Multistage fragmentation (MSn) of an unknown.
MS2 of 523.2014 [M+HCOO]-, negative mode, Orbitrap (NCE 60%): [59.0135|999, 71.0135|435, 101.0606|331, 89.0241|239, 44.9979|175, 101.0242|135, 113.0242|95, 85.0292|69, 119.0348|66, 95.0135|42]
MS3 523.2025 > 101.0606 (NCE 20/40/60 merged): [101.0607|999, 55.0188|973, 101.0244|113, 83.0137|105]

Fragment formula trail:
C22H35O14- -(C17H26O12)-> C5H9O2-
Top-ranked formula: C21H34O12. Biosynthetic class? Terpenoids > Monoterpenoids. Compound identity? Kanokoside B. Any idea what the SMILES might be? CC(C)CC(=O)OC1OC=C(COC2OC(CO)C(O)C(O)C2O)C2CC(O)C(O)(CO)C12.
